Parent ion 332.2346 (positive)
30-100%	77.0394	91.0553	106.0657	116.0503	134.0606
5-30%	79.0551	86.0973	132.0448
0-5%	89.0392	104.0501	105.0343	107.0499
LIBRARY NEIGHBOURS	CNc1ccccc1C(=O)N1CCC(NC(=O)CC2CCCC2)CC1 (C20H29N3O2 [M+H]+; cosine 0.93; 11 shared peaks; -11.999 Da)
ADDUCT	[M+H]+
FORMULA	C19H29N3O2
SMILES	CNc1ccccc1C(=O)NCC1(N2CCCCC2)CCOCC1
INSTRUMENT	Bruker timsTOF Pro 2
COLLISION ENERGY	60 eV
